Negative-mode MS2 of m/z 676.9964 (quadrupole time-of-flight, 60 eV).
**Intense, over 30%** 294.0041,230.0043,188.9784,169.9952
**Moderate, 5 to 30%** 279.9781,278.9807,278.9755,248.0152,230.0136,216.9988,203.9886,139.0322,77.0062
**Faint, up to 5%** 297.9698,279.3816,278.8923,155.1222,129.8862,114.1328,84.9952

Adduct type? [2M-H]-. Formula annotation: C11H14ClNO5S2. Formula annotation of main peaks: 248.0152 C9H11ClNO3S-, 230.0043 C9H9ClNO2S-, 203.9886 C7H7ClNO2S-, 188.9784 C7H6ClO2S-, 169.9952 C3H8NO3S2-. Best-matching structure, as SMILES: c1c(Cl)cc(S(=O)(=O)NCC[S+](C)[O-])c(C)c1C(=O)O.
